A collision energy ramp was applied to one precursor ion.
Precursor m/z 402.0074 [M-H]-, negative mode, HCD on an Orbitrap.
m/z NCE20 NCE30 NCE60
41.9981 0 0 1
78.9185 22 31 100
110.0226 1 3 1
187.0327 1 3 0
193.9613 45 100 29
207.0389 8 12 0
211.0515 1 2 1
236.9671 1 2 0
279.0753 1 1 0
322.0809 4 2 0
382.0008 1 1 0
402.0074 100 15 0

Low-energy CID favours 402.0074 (C15H12BrF3N3O2-), whereas high-energy CID favours 78.9185 (Br-).
- Annotate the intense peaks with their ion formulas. 207.0389 C7H6F3N2O2-, 193.9613 C8H5BrN-, 78.9185 Br-
- Empirical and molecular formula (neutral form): C15H13BrF3N3O2
- Structure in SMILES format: C(=O)(NC1CCN(CC(F)(F)F)C1=O)c1[nH]c2ccccc2c1Br
